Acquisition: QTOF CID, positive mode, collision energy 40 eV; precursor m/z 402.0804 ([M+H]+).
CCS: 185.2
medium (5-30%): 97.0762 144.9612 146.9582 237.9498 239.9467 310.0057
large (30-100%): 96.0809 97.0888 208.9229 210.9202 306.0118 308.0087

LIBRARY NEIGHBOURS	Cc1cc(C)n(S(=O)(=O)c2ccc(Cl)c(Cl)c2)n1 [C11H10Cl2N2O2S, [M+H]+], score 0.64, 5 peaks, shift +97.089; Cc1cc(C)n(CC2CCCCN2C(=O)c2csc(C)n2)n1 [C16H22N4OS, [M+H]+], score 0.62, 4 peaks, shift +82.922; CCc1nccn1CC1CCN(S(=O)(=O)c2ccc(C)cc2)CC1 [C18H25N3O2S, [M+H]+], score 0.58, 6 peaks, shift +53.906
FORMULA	C17H21Cl2N3O2S
FRAGMENTS	306.0118 C12H14Cl2NO2S+, 237.9498 C7H6Cl2NO2S+, 208.9229 C6H3Cl2O2S+, 97.0888 C6H11N+, 96.0809 C6H10N+
SMILES	n1(CC2CCN(S(=O)(=O)c3cc(Cl)ccc3Cl)CC2)nc(C)cc1C
